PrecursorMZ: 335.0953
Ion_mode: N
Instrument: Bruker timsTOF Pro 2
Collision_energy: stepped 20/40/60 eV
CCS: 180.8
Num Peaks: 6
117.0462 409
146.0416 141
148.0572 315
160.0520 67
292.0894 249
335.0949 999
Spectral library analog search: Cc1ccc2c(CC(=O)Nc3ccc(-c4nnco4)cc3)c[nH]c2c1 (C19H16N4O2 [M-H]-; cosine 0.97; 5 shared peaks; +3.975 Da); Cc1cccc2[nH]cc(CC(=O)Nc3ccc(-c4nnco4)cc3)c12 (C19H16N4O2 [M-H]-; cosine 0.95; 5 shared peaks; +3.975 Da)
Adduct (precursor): [M-H]-
Anyone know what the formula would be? C18H13FN4O2
Major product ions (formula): 148.0572 C9H7FN-, 146.0416 C9H5FN-, 117.0462 C7H5N2-
Write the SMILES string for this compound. O=C(Cc1c[nH]c2cc(F)ccc12)Nc1ccc(-c2nnco2)cc1
Library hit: 2-(6-fluoro-1H-indol-3-yl)-N-[4-(1,3,4-oxadiazol-2-yl)phenyl]acetamide
